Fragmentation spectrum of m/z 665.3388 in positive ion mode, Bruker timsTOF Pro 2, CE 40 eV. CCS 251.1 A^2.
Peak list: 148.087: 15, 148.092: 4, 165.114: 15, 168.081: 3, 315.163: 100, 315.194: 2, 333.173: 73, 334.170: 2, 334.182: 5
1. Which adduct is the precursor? [2M+H]+
2. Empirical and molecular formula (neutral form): C17H21FN4O2
3. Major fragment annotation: 333.173 C17H22FN4O2+; 168.081 C12H10N+; 148.087 C8H10N3+
4. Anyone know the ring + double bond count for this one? 9
5. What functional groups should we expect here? amide, alcohol, benzene ring, aryl fluoride
6. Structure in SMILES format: Cc1ccc(F)c(CC(=O)NCC2CC(c3nnc[nH]3)CC2O)c1
